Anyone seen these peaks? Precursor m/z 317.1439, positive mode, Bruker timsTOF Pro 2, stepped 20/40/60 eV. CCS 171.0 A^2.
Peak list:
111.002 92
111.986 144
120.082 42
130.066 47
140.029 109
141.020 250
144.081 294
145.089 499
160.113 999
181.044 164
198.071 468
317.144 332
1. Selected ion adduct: [M+H]+
2. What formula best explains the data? C16H20N4OS
3. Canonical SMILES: CC1CN(C)c2ccccc2CN1C(=O)c1csc(CN)n1
4. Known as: 1-[4-(1,3-dimethyl-2,3,4,5-tetrahydro-1H-1,4-benzodiazepine-4-carbonyl)-1,3-thiazol-2-yl]methanamine
